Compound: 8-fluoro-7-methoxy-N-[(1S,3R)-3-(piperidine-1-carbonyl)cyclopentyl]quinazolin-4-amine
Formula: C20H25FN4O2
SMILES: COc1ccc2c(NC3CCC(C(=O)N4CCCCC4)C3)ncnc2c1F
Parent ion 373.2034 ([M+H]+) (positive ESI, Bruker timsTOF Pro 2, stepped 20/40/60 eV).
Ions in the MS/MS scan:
69.0700   3 C5H9+
86.0966   2 C5H12N+
112.0762   8 C6H10NO+
151.0546   6
177.0466   4 C9H6FN2O+
179.0495   12
180.1390   3
194.0731   48 C9H9FN3O+
220.0525   6
260.1200   13 C14H15FN3O+
288.1148   33 C15H15FN3O2+
373.2046   100 C20H26FN4O2+
Ion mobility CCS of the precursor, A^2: 190.6
